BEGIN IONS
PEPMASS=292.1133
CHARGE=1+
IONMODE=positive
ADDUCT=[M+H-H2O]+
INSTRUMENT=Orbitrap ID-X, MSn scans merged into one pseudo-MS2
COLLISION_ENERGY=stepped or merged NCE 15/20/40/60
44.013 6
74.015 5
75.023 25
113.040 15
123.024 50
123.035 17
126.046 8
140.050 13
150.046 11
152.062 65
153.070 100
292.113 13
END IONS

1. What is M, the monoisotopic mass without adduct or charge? 309.1165
2. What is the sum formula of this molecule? C19H16FNO2
3. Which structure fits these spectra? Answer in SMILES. c1(C(=O)NCC(O)c2cccc3ccccc23)cccc(F)c1
